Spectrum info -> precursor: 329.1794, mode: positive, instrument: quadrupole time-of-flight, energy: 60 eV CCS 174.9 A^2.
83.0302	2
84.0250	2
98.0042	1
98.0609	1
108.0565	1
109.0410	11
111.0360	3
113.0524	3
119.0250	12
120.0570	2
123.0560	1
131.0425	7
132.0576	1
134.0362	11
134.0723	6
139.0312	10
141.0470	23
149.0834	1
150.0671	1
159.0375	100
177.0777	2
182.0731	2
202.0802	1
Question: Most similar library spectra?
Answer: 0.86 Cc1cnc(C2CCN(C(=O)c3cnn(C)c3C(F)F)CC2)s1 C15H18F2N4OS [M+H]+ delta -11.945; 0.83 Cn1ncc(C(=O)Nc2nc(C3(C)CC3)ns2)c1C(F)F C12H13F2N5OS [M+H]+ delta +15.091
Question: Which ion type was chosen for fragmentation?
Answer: [M+H]+
Question: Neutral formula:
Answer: C15H22F2N4O2
Question: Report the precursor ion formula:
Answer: C15H23F2N4O2+
Question: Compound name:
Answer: 4-[5-(difluoromethyl)-1-methyl-1H-pyrazole-4-carbonyl]-3-methyl-1-(2-methylpropyl)piperazin-2-one
Question: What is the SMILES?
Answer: CC(C)CN1CCN(C(=O)c2cnn(C)c2C(F)F)C(C)C1=O
